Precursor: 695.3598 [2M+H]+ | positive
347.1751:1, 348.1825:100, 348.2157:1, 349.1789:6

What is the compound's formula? C20H21N5O
Fragmentation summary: 348.1825 C20H22N5O+
MS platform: Bruker timsTOF Pro 2
Which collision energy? 20 eV
Collision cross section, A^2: 250.8
